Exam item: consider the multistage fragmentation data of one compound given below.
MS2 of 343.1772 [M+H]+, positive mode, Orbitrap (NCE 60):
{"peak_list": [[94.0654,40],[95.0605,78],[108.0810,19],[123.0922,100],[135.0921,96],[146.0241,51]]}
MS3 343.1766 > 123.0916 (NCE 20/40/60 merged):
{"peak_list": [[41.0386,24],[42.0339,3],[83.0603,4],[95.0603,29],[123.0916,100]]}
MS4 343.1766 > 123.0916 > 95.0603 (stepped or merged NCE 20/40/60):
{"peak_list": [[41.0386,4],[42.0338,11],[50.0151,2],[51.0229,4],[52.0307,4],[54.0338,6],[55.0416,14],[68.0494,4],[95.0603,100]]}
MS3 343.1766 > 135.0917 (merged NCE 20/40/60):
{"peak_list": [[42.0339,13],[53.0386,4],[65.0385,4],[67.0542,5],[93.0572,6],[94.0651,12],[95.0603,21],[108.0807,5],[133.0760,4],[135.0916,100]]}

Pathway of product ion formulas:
C18H23N4O3+ -(C11H12N2O3)-> C7H11N2+ -(C2H4)-> C5H7N2+
C18H23N4O3+ -(C10H12N2O3)-> C8H11N2+
Anyone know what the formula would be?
C18H22N4O3
SMILES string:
CCOC(=O)c1ccc(NC(=O)N2CCC(c3cnn(C)c3)C2)cc1
